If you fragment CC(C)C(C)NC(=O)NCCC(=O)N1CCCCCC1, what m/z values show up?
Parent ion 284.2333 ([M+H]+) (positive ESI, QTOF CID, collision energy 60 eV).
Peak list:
MAJOR (30-100%): 83.0856; 98.0976; 100.1128; 126.0922; 154.1237
MODERATE (5-30%): 81.0704; 84.0805; 126.1290; 142.1230
MINOR (0-5%): 70.0665; 84.0460; 124.1131
Ion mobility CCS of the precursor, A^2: 175.1
